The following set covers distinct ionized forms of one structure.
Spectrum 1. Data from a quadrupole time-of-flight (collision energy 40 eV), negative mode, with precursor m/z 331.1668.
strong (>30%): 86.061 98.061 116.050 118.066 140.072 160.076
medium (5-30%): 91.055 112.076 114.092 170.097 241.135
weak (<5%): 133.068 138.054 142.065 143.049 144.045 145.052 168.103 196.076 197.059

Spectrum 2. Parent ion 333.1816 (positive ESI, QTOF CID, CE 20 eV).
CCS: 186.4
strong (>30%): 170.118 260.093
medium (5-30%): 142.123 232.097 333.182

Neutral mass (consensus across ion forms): 332.1741 from 331.1668 as [M-H]-; 332.1743 from 333.1816 as [M+H]+
Formula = C18H24N2O4
Fragments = from the [M+H]+ precursor, 260.093 C14H14NO4+, 232.097 C13H14NO3+, 170.118 C9H16NO2+, 142.123 C8H16NO+
Smiles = c12ccc(C(=O)O)cc1CN(C(=O)CCCC(=O)N(CC)CC)C2
